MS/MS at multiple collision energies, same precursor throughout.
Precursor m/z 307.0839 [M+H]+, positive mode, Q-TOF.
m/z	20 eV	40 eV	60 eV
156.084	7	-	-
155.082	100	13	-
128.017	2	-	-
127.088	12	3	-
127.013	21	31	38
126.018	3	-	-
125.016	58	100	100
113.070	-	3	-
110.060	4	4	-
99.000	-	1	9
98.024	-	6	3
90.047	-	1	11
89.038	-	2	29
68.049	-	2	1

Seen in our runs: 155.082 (C7H11N2O2+) tops the low-energy scan, 125.016 (C7H6Cl+) tops the high-energy scan.
Annotate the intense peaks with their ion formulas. 155.082 C7H11N2O2+, 127.088 C6H11N2O+, 125.016 C7H6Cl+, 90.047 C7H6+, 89.038 C7H5+. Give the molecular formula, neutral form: C15H15ClN2O3. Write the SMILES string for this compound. O=C1CC(N(C(=O)Cc2ccccc2Cl)C2CC2)C(=O)N1.
